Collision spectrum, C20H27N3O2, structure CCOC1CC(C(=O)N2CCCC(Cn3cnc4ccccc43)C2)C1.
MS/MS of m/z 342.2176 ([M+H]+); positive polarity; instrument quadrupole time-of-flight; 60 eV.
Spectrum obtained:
30-100%:
131.061 [C8H7N2+] 98.097 [C6H12N+]
5-30%:
119.061 [C7H7N2+] 99.044 [C5H7O2+] 157.076 [C10H9N2+] 133.076 [C8H9N2+] 81.034 [C5H5O+] 96.081 [C6H10N+] 104.050 [C7H6N+] 71.050 [C4H7O+] 171.092 [C11H11N2+] 145.077 [C9H9N2+] 92.050 [C6H6N+] 156.069 [C10H8N2+] 242.129 [C14H16N3O+] 169.076 [C11H9N2+]
0-5%:
70.065 [C4H8N+] 77.039 [C6H5+] 79.055 [C6H7+] 81.071 [C6H9+]
